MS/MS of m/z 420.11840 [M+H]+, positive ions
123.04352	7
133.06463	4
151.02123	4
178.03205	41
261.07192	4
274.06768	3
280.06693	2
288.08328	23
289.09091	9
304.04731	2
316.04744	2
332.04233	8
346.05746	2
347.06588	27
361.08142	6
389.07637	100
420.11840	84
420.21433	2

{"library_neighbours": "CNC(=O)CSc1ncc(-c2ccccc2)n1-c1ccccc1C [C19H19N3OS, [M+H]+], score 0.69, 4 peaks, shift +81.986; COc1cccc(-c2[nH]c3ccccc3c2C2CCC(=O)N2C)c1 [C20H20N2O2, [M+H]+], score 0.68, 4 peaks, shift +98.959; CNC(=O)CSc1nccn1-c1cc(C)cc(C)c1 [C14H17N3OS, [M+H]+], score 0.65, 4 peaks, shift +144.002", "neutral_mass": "419.1115", "candidate_formulas": "C14H21N5O8S (+0.1 ppm), C20H19F2N3O3S (-0.9 ppm), C15H31ClNO4PS2 (-2.2 ppm); 102 CHNOPSFCl formulas within 5 ppm", "formula": "C20H19F2N3O3S", "smiles": "CNC(=O)CSc1ncc(-c2ccc(OC)cc2)n1-c1ccc(OC(F)F)cc1", "instrument": "Orbitrap ID-X", "collision_energy": "NCE 20/30/60 merged"}
